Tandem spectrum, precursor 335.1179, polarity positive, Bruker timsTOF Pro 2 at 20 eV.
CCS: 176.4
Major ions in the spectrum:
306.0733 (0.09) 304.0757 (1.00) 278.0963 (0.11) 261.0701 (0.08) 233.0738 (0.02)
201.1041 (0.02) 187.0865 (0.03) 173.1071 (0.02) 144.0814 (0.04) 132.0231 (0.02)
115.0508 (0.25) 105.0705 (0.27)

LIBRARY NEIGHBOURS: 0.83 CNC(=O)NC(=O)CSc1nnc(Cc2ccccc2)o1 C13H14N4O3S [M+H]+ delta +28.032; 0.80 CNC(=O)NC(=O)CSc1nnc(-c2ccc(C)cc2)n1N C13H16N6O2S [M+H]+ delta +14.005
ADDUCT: [M+H]+
NEUTRAL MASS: 334.1100
CANDIDATE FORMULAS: C15H18N4O3S (+2.0 ppm), C12H22ClF3N2OS (+3.8 ppm), C13H15FN8S (-5.4 ppm), C17H19ClN2O3 (+6.6 ppm); 77 CHNOPSFCl formulas within 10 ppm
FORMULA: C15H18N4O3S
FRAGMENTS: 304.0757 C14H14N3O3S+; 115.0508 C4H7N2O2+; 105.0705 C8H9+
SMILES: CNC(=O)NC(=O)CSc1nnc(CC(C)c2ccccc2)o1
